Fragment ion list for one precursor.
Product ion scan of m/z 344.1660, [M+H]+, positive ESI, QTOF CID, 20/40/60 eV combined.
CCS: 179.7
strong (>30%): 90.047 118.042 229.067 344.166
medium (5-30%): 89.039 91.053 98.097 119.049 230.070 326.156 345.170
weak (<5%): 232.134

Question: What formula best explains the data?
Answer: C20H22FNO3
Question: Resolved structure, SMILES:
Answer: CC1(CO)CCCN1C(=O)c1cccc(COc2cccc(F)c2)c1
Question: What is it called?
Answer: (1-{3-[(3-fluorophenoxy)methyl]benzoyl}-2-methylpyrrolidin-2-yl)methanol
